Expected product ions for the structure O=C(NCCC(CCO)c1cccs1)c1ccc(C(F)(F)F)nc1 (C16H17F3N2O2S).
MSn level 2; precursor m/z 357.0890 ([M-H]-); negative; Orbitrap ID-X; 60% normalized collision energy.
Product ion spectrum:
mz 41.9980 | RelativeIntensity 49
mz 68.9953 | RelativeIntensity 9
mz 146.0215 | RelativeIntensity 100
